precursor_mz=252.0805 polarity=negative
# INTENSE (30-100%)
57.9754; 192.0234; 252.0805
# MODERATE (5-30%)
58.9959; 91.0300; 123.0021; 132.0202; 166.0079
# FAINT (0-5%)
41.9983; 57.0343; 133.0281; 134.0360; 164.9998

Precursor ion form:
[M-H]-
From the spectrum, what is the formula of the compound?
C11H15N3O2S
Fragment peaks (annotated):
192.0234 C8H6N3OS-; 166.0079 C6H4N3OS-; 41.9983 CNO-
Diagnostic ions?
41.9983 = cyanate
Likely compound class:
Pyrrolopyrimidines
Which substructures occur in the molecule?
pyrimidine
Which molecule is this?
Verdiperstat
Give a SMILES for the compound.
CC(C)OCCn1c(=S)[nH]c(=O)c2[nH]ccc21
Instrument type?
Orbitrap ID-X, MSn scans merged into one pseudo-MS2
CE:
stepped or merged NCE 20/30/40/60
